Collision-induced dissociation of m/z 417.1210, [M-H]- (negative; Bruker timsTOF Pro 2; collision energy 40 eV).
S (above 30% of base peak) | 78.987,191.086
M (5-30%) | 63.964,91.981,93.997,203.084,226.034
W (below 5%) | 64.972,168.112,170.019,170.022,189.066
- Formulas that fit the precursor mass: C17H21F3N4O3S (-0.9 ppm), C20H26ClF2O3P (+1.6 ppm), C25H20ClFN2O (+8.3 ppm); 213 CHNOPSFCl formulas within 10 ppm
- Determine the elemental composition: C17H21F3N4O3S
- Determine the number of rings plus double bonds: 8
- Proposed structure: CS(=O)(=O)NCC1CCCCN1Cc1nc(-c2cccc(C(F)(F)F)c2)no1
